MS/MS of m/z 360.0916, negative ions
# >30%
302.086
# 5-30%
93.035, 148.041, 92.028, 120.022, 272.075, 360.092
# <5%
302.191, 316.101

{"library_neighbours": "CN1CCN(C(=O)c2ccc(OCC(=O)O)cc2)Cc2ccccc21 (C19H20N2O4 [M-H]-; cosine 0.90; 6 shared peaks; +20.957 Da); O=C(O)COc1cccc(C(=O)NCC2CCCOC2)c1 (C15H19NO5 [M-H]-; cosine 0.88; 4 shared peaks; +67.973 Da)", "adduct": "[M-H]-", "candidate_formulas": "C8H15ClF3N9O2 (-0.2 ppm), C18H19NO5S (+1.3 ppm), C14H19NO10 (-5.6 ppm), C8H18ClF2N9OS (-6.3 ppm); 97 CHNOPSFCl formulas within 10 ppm", "formula": "C18H19NO5S", "fragments": "302.086 C16H16NO3S-, 148.041 C8H6NO2-, 93.035 C6H5O-", "smiles": "CC1(CNC(=O)c2ccc(OCC(=O)O)cc2)OCCc2sccc21", "instrument": "Bruker timsTOF Pro 2", "collision_energy": "20/40/60 eV combined", "ccs": "189.4"}
